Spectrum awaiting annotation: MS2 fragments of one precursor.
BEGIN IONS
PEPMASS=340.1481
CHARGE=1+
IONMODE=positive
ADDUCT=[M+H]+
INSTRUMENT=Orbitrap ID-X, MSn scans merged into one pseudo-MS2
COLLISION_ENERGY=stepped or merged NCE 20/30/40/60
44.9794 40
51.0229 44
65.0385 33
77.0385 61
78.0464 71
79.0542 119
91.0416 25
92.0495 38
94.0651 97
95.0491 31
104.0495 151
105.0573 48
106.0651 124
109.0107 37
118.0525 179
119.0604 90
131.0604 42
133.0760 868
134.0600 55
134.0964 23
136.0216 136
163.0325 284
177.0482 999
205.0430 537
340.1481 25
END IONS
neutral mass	339.1405
precursor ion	C19H22N3OS+
fragments	205.0430 C10H9N2OS+, 177.0482 C9H9N2S+, 163.0325 C8H7N2S+, 136.0216 C7H6NS+, 133.0760 C8H9N2+, 118.0525 C7H6N2+, 106.0651 C7H8N+, 104.0495 C7H6N+
formula	C19H21N3OS
rdbe	11
groups	amide, thioether, benzene ring, imidazole
smiles	Cc1cccc2[nH]c(SCC(=O)N(c3ccccc3)C(C)C)nc12
